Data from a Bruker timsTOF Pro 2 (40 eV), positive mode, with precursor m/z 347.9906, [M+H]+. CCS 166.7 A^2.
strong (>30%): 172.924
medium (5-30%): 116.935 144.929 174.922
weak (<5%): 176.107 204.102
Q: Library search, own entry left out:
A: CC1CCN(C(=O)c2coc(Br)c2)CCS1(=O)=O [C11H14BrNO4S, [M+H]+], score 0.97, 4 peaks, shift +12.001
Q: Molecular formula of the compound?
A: C12H14BrNO4S
Q: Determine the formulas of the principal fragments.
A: 172.924 C5H2BrO2+; 144.929 C4H2BrO+; 116.935 C3H2Br+
Q: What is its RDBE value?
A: 6
Q: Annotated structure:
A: C1CC(N(CC=C)C(=O)c2coc(Br)c2)CS1(=O)=O
